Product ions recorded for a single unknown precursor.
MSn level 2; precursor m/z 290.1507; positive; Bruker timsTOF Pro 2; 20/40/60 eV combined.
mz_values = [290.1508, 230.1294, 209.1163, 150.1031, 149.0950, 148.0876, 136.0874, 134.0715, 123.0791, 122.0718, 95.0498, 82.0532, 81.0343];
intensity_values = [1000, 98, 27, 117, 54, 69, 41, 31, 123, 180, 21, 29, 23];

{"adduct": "[M+H]+", "formula": "C15H19N3O3", "smiles": "COC(=O)C1CCc2nnc(CCc3ccco3)n2CC1"}
